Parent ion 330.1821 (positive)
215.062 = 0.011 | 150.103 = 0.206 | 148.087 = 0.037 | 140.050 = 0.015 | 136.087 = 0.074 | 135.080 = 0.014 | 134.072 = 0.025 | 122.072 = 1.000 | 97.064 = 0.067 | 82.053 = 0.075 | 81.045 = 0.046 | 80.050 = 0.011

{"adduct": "[M+H]+", "formula": "C18H23N3O3", "fragments": "150.103 C8H12N3+; 148.087 C8H10N3+; 136.087 C7H10N3+; 122.072 C6H8N3+; 97.064 C6H9O+", "rdbe": "9", "smiles": "C1(C(=O)OC)CCc2nnc(COc3cc(C)ccc3C)n2CC1", "instrument": "Bruker timsTOF Pro 2", "collision_energy": "60 eV", "ccs": "182.1"}
